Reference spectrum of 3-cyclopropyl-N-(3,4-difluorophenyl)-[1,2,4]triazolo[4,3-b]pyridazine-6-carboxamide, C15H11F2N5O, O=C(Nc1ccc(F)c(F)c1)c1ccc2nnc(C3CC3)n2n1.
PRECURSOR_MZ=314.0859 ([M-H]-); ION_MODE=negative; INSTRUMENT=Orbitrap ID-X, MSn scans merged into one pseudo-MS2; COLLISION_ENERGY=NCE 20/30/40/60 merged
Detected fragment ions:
strong (>30%): 159.0669 [C8H7N4-]
medium (5-30%): 64.0190 89.0145 132.0565 314.0851 [C15H10F2N5O-]
weak (<5%): 78.0221 90.0222
